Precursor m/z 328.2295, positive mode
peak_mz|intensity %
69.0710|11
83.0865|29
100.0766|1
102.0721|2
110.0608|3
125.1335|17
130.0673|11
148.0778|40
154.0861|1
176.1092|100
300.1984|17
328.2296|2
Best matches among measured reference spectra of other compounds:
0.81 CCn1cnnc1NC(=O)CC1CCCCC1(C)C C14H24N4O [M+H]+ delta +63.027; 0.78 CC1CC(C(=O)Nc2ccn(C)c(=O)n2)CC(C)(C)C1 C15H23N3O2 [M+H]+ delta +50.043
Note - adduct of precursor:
[M+H]+
MolecularFormula:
C18H30FNO3
Assigned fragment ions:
300.1984 C16H27FNO3+; 176.1092 C8H15FNO2+; 148.0778 C6H11FNO2+; 125.1335 C9H17+; 83.0865 C6H11+
Output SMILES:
CCOC(=O)C(F)C1CCN(C(=O)C2CC(C)CC(C)(C)C2)C1
Which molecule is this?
ethyl 2-fluoro-2-[1-(3,3,5-trimethylcyclohexanecarbonyl)pyrrolidin-3-yl]acetate
Instrument:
Bruker timsTOF Pro 2
Which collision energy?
40 eV
